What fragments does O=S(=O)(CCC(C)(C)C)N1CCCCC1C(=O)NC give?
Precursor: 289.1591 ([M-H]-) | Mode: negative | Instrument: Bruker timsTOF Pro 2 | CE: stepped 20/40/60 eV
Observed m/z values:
63.9633 14 O2S-
141.1036 8 C7H13N2O-
149.0642 100 C6H13O2S-
205.0637 5 C7H13N2O3S-
